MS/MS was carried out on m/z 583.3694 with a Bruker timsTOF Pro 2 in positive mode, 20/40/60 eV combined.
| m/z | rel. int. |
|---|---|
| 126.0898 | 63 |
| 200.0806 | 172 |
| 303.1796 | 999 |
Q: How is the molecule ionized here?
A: [2M+Na]+
Q: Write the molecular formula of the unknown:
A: C14H24N4O2
Q: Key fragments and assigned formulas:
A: 303.1796 C14H24N4NaO2+, 200.0806 C9H11N3NaO+, 126.0898 C5H13NNaO+
Q: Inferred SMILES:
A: CC(C)N(CCO)C(=O)Nc1ccc(C(C)(C)C)nn1
